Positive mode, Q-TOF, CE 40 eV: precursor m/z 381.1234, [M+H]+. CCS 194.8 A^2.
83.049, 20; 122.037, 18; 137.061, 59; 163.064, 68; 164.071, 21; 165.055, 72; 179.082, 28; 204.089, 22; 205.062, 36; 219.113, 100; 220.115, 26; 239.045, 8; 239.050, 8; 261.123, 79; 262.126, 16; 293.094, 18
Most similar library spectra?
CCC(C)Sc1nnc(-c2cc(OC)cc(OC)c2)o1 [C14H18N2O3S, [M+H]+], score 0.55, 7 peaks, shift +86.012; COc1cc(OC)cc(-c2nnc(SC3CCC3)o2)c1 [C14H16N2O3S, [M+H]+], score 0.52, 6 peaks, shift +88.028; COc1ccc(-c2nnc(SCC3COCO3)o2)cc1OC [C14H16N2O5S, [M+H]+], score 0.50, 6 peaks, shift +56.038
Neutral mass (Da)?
380.1154
Which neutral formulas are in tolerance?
C21H20ClF3O (+1.7 ppm), C16H20N4O5S (+1.8 ppm), C18H18F2N2O5 (-5.9 ppm); 148 CHNOPSFCl formulas within 10 ppm
What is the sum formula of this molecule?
C16H20N4O5S
PRECURSOR_FORMULA:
C16H21N4O5S+
Fragmentation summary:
293.094 C14H17N2O3S+; 239.050 C10H11N2O3S+; 205.062 C10H9N2O3+; 179.082 C9H11N2O2+; 137.061 C8H9O2+; 83.049 C5H7O+
Number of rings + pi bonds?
9
Tentative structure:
COc1cc(OC)cc(-c2nnc(SC(C(=O)NC(N)=O)C(C)C)o2)c1
